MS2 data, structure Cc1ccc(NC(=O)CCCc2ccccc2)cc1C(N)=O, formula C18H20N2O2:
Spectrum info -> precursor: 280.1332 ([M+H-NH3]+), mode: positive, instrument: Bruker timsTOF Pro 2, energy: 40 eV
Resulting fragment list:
5-30%: [79.0545, 167.0738, 167.0855, 169.0887]
30-100%: [91.0546, 106.0657, 129.0702, 147.0805, 152.0622, 155.0861, 165.0701, 182.0966]
Ion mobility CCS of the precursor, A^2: 164.8
